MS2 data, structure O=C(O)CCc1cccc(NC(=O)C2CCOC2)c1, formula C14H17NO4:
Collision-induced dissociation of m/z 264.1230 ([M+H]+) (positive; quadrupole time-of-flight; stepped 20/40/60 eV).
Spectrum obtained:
(77.0398,2) (C6H5+),(99.0451,8) (C5H7O2+),(103.0551,5) (C8H7+),(106.0661,5) (C7H8N+),(120.0816,6) (C8H10N+),(128.0505,3) (C9H6N+)
(130.0660,3) (C9H8N+),(148.0767,100) (C9H10NO+),(166.0868,3) (C9H12NO2+),(228.1026,4) (C14H14NO2+),(246.1127,5) (C14H16NO3+)
